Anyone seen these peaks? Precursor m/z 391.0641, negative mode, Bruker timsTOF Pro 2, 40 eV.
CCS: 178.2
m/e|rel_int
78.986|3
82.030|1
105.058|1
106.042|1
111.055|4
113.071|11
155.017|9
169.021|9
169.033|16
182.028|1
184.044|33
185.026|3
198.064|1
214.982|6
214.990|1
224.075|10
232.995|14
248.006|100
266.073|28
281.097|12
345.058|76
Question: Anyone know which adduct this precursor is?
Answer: [M+HCOO]-
Question: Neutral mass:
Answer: 346.0657
Question: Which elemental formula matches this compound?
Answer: C13H18N2O5S2
Question: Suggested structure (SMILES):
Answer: O=S(=O)(c1cc(S(C)(=O)=O)ccc1C)N1CC(CC(N)=O)C1
